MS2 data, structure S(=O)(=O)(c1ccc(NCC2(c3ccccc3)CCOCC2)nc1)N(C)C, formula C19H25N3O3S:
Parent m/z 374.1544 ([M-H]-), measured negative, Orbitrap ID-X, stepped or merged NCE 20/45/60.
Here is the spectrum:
tall [above 30% of base peak] at m/z 169.0076, 374.1542.
medium [5-30%] at m/z 93.0453.
short [below 5%] at m/z 159.0812.
